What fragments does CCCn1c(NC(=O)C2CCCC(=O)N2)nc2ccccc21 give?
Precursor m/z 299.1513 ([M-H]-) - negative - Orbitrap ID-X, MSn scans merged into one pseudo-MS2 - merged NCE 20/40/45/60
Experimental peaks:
<mass>299.1515 174.1038 132.0568 131.0488 96.0455</mass>
<I>0.40 0.12 1.00 0.13 0.07</I>
<label>"C16H19N4O2-" "C10H12N3-" "C7H6N3-" "C7H5N3-" "C5H6NO-"</label>
